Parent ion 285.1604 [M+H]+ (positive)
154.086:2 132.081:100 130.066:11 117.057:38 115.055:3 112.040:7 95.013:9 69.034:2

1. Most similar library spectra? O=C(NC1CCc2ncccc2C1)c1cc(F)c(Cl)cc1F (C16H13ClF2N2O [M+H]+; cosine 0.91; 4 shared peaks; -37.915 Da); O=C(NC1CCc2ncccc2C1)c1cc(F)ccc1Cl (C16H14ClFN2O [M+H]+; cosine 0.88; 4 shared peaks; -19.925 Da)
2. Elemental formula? C17H20N2O2
3. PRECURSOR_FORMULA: C17H21N2O2+
4. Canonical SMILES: CC(C)N(C(=O)c1ccoc1)C1CCCc2cccnc21
5. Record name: N-(propan-2-yl)-N-(5,6,7,8-tetrahydroquinolin-8-yl)furan-3-carboxamide
6. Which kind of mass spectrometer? Bruker timsTOF Pro 2
7. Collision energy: 40 eV
8. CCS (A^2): 163.9
